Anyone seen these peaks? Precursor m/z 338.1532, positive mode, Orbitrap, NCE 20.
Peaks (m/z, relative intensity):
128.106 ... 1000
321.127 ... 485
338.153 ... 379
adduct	[M+H]+
formula	C16H23N3O3S
fragments	321.127 C16H21N2O3S+, 128.106 C7H14NO+
smiles	c1(C(N)=O)c(NC(=O)CN2CC(C)OC(C)C2)sc2c1CCC2
